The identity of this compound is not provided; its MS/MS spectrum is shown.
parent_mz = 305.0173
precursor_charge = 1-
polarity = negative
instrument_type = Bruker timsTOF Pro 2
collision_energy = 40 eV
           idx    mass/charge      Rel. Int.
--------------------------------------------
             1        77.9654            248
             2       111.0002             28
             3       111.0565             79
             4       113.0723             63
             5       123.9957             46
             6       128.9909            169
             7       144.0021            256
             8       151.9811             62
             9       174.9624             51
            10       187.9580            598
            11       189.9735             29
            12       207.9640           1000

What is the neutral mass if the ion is [M-H]-? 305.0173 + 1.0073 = 306.0246 Da.
Mass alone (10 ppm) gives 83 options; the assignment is C11H12ClFN2O3S, error +1.5 ppm, RDBE 6.
Product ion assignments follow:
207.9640 C6H4ClFNO2S-, loss of C5H7NO
187.9580 C6H3ClNO2S-, loss of C5H8FNO
174.9624 C6H4ClO2S-, loss of C5H7FN2O
151.9811 C6H2NO2S-, loss of C5H9ClFNO
128.9909 C6H3ClF-, loss of C5H8N2O3S
113.0723 C5H9N2O-, loss of C6H2ClFO2S
111.0565 C5H7N2O-, loss of C6H4ClFO2S
77.9654 NO2S-, loss of C11H11ClFNO
Fragment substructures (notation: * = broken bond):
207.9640 *NS(=O)(=O)c1cc(Cl)ccc1F
187.9580 *NS(=O)(=O)c1cc(Cl)ccc1*
174.9624 *c1ccc(Cl)cc1S(*)(=O)=O
128.9909 *c1cc(Cl)ccc1F
We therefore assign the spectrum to O=C1CCC(NS(=O)(=O)c2cc(Cl)ccc2F)CN1, a compound of formula C11H12ClFN2O3S.
